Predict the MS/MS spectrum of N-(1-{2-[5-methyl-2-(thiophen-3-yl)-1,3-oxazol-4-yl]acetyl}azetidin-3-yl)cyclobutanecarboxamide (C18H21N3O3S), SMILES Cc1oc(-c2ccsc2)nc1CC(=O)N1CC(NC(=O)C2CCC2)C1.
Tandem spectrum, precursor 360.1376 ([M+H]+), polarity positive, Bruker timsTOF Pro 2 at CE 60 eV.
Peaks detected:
206.0277; 13.7 C10H8NO2S+ / 178.0332; 67.7 C9H8NOS+ / 128.0715; 4.8 / 110.9920; 60.8 / 110.0611; 2.1 C6H8NO+ / 110.0068; 100.0 / 109.0767; 2.1 C6H9N2+ / 82.9956; 3.0 C4H3S+
